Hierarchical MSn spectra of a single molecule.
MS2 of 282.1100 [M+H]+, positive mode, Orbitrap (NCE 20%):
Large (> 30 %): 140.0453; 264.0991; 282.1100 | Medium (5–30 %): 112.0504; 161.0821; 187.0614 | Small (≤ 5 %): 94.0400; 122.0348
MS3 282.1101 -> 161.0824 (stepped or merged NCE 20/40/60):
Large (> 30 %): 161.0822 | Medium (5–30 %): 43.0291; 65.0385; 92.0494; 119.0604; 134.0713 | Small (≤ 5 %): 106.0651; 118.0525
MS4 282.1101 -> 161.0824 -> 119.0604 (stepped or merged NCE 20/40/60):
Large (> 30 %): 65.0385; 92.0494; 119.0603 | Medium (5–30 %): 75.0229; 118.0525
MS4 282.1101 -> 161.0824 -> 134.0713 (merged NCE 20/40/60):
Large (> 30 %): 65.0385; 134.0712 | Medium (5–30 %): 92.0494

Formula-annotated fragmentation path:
C13H12N7O+ -(C5H3N3O)-> C8H9N4+ -(CH2N2)-> C7H7N2+
C13H12N7O+ -(C5H3N3O)-> C8H9N4+ -(CHN)-> C7H8N3+
formula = C13H11N7O
smiles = O=C(Nc1ccccc1-c1ncn[nH]1)c1nccnc1N
